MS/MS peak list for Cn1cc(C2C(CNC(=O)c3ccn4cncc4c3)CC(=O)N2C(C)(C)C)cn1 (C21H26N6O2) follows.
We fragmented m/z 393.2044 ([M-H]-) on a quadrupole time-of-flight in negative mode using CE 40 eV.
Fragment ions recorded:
mass/charge           relative abundance
-------------------------------------------
91.030                6
117.046               100
121.077               7
160.051               10
162.067               9
220.144               3
337.139               6
393.205               33
CCS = 200.1
